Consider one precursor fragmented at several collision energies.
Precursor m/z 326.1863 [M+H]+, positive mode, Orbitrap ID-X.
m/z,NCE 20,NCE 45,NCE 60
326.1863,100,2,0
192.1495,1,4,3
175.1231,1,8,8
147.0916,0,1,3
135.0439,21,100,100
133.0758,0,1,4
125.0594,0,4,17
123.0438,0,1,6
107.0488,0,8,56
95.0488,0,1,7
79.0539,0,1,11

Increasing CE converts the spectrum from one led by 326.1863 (C19H24N3O2+) to one led by 135.0439 (C8H7O2+).
1. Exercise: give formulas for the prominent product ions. 135.0439 C8H7O2+; 107.0488 C7H7O+; 79.0539 C6H7+
2. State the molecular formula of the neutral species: C19H23N3O2
3. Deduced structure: Cc1ccc(O)cc1C(=O)N1CCCC2c3ncn(C)c3CCC21
